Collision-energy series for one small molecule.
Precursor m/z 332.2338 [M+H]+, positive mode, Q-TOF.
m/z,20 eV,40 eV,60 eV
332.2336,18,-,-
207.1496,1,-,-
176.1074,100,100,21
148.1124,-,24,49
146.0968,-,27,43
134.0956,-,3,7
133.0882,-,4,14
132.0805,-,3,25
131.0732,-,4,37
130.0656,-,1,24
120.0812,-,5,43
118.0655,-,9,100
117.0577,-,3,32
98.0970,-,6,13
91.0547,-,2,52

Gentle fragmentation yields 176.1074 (C11H14NO+) as the main ion, while stronger fragmentation makes 118.0655 (C8H8N+) the main ion.
1. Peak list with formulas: 176.1074 C11H14NO+; 148.1124 C10H14N+; 146.0968 C10H12N+; 133.0882 C9H11N+; 132.0805 C9H10N+; 131.0732 C9H9N+; 130.0656 C9H8N+; 120.0812 C8H10N+
2. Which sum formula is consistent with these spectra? C19H29N3O2
3. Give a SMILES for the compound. CN(Cc1ccccc1N1CCOCC1)C(=O)C1(C)CCCNC1
4. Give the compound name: N,3-dimethyl-N-{[2-(morpholin-4-yl)phenyl]methyl}piperidine-3-carboxamide
